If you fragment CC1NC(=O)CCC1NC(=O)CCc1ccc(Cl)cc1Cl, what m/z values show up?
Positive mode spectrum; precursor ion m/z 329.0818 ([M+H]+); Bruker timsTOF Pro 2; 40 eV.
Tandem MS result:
**Large (above 30% of base peak)** 172.9924 [C8H7Cl2+] 158.9770 [C7H5Cl2+] 112.0761 [C6H10NO+]
**Medium (5-30%)** 137.0158 [C8H6Cl+] 129.1028 [C6H13N2O+]
**Small (below 5%)** 84.0813 [C5H10N+]
Collision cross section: 168.2
